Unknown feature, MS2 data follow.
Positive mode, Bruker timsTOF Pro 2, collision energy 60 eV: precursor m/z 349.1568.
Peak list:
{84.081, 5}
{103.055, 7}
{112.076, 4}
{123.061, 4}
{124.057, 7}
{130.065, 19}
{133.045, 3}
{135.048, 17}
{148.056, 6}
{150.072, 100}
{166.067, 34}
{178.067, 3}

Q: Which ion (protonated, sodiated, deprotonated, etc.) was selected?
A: [M+H]+
Q: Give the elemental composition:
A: C18H21FN2O4
Q: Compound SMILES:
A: c12cc(F)ccc1N(CCC(=O)N1CCCC(C(=O)O)C1)C(=O)CC2
